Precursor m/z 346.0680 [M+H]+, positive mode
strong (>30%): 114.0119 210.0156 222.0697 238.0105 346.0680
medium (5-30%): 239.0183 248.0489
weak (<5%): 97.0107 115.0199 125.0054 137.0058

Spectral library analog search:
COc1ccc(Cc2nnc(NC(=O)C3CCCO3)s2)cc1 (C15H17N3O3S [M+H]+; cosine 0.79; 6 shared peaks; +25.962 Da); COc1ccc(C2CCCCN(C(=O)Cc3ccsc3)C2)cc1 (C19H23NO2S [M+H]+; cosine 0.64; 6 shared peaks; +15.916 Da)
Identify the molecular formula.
C16H15N3O2S2
What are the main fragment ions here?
248.0489 C11H10N3O2S+; 238.0105 C9H8N3OS2+; 222.0697 C10H12N3OS+; 210.0156 C8H8N3S2+; 125.0054 C6H5OS+; 114.0119 C3H4N3S+; 97.0107 C5H5S+
Can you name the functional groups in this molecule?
amide; benzene ring; thiophene
Can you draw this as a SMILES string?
Cc1ccc(OCc2nnc(NC(=O)Cc3cccs3)s2)cc1
Library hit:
N-{5-[(4-methylphenoxy)methyl]-1,3,4-thiadiazol-2-yl}-2-(2-thienyl)acetamide
Which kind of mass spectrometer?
Orbitrap ID-X
Energy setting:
20% (normalized)
